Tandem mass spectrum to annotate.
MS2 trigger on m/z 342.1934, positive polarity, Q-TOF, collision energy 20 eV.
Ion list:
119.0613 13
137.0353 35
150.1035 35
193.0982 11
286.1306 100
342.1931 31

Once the [M+H]+ adduct is accounted for, M = 342.1934 - 1.0073 = 341.1861 Da.
formula_candidates=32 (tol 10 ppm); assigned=C18H23N5O2; error=+2.8 ppm; rdbe=10
Fragment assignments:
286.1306 C14H16N5O2+, loss of butene (C4H8)
193.0982 C10H13N2O2+, loss of C8H11N3
150.1035 C8H12N3+, loss of C10H12N2O2
137.0353 C6H5N2O2+, loss of C12H19N3
119.0613 C7H7N2+, loss of C11H17N3O2
Give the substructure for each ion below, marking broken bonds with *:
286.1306 *Oc1ccc(NC(=O)N(C)Cc2cnn(CC#C)c2)cn1
193.0982 *C(=O)Nc1ccc(OCC(C)C)nc1
150.1035 *N(C)Cc1cnn(CC#C)c1
137.0353 *Oc1ccc(NC(*)=O)cn1
Match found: C18H23N5O2 / C#CCn1cc(CN(C)C(=O)Nc2ccc(OCC(C)C)nc2)cn1
